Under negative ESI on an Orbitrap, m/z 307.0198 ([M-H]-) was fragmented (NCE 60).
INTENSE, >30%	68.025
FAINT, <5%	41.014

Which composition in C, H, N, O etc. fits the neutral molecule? C12H13BrN4O. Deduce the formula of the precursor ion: C12H12BrN4O-. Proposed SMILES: C(C(C)C(=O)Nc1ccc(Br)cc1)n1cncn1.
